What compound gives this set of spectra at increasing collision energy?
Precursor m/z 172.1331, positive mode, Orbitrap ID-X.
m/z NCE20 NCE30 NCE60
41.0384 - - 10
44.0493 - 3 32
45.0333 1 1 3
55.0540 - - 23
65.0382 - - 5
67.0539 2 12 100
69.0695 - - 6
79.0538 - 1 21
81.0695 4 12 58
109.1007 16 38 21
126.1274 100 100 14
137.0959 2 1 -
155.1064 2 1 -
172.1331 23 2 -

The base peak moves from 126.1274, C8H16N+, at the lowest energy to 67.0539, C5H7+, at the highest.
1. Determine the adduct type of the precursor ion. [M+H]+
2. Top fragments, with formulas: 126.1274 C8H16N+, 109.1007 C8H13+, 81.0695 C6H9+, 79.0538 C6H7+, 67.0539 C5H7+, 55.0540 C4H7+, 44.0493 C2H6N+, 41.0384 C3H5+
3. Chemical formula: C9H17NO2
4. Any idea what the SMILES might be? C1CCCC(C(C)(N)C(=O)O)C1
